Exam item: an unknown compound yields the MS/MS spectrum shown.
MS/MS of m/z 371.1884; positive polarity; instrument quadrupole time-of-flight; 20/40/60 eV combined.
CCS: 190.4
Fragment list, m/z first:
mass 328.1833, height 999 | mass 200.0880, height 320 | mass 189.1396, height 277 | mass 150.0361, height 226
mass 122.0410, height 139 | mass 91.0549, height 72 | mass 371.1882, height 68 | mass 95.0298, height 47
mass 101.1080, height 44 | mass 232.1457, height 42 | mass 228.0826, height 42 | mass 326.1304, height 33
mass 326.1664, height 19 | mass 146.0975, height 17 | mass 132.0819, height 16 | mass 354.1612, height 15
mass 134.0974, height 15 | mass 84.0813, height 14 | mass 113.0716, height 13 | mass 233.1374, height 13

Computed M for [M+H]+: 371.1884 - 1.0073 = 370.1811
Mass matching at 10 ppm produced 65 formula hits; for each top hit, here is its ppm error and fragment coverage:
C20H23FN4O2 +1.7 ppm, 100%
C20H26N4OS -4.3 ppm, 90%
C13H20F2N10O +5.8 ppm, 100%
While C20H23FN4O2 and C13H20F2N10O explain an equal share of the peaks, the assignment goes to C20H23FN4O2 (+1.7 ppm, RDBE 11).
Fragment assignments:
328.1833 C19H23FN3O+, loss of isocyanic acid (CHNO)
200.0880 C13H11FN+, loss of C7H13N3O2
150.0361 C8H5FNO+, loss of C12H19N3O
122.0410 C7H5FN+, loss of C13H19N3O2
95.0298 C6H4F+, loss of C14H20N4O2
ID: NC(=O)N1CCCN(C(C(=O)Nc2ccc(F)cc2)c2ccccc2)CC1  FORMULA: C20H23FN4O2
